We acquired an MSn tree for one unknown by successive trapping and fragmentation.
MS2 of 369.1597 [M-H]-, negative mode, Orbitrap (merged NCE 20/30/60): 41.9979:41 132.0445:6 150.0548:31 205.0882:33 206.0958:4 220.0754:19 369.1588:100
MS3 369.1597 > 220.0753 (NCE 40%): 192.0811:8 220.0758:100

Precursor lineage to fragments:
C24H21N2O2- -(C9H11NO)-> C15H10NO-
- Empirical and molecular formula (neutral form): C24H22N2O2
- Write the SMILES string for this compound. COc1ccccc1C(=O)NCC(c1ccccc1)c1c[nH]c2ccccc12
